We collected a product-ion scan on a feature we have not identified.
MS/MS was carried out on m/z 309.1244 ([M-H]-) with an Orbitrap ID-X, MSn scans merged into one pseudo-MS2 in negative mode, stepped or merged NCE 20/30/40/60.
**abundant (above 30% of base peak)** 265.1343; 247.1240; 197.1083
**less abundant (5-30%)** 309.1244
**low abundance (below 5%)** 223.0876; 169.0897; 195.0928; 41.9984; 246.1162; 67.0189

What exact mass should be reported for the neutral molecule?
310.1317
Can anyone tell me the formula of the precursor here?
C18H17N2O3-
Assigned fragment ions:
265.1343 C17H17N2O-, 247.1240 C17H15N2-, 197.1083 C13H13N2-
The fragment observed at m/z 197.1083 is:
C13H13N2-
Which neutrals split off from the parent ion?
CO2 (carbon dioxide) to 265.1343
Do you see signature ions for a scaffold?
41.9984 = cyanate
Which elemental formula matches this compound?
C18H18N2O3
DBE:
11
Identify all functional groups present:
carboxylic acid; amide; benzene ring; pyridine
Give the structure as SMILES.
C(=O)(O)C1(C(=O)Nc2cc(Cc3ccccn3)ccc2C)CC1
